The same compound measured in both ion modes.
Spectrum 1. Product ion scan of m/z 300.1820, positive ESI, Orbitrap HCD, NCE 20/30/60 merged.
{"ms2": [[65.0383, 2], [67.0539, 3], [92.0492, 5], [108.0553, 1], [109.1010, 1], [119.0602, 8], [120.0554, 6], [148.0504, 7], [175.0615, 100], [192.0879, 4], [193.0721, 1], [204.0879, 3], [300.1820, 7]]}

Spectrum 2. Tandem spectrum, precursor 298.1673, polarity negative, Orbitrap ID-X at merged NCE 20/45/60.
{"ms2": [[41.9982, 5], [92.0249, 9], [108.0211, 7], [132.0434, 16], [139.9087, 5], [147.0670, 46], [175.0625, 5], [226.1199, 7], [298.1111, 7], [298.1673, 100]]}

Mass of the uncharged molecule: 299.1747 from 300.1820 as [M+H]+; 299.1746 from 298.1673 as [M-H]-.
formula: C16H21N5O
fragments: from the [M-H]- precursor, 175.0625 C8H7N4O-, 147.0670 C7H7N4-, 132.0434 C6H4N4-, 92.0249 C4H2N3-, 41.9982 CNO-
smiles: Cn1ccc(-c2[nH]ncc2C(=O)NC2CC23CCCCC3)n1
